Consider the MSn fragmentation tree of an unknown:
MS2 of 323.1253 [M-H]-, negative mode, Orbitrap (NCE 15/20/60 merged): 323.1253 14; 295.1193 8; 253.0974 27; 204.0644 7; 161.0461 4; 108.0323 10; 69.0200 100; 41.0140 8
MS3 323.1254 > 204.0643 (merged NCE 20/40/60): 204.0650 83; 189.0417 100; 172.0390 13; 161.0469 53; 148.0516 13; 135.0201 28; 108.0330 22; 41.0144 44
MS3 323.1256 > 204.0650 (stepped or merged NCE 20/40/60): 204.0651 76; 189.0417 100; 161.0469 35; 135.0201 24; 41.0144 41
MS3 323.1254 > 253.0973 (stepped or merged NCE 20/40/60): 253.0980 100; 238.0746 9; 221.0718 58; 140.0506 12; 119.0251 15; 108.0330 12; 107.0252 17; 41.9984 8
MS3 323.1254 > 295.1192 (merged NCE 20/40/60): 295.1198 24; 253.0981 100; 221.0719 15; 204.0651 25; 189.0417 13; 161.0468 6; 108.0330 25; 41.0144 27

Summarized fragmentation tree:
C16H15N6O2- -(CH2N4)-> C15H13N2O2-
C16H15N6O2- -(N2)-> C16H15N4O2-
Formula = C16H16N6O2
Smiles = COc1ncccc1NC(=O)C(Cc1ccccc1)n1cnnn1
